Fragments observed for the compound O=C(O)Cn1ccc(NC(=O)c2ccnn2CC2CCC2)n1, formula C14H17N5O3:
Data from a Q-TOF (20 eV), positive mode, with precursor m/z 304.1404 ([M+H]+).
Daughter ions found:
[304.141, 29%](C14H18N5O3+) [286.130, 8%](C14H16N5O2+) [236.079, 100%](C9H10N5O3+) [218.068, 54%](C9H8N5O2+) [190.073, 3%](C8H8N5O+) [142.062, 55%](C5H8N3O2+) [137.108, 3%](C8H13N2+) [96.056, 6%](C4H6N3+) [95.025, 13%](C4H3N2O+)
Ion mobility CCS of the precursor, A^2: 166.0
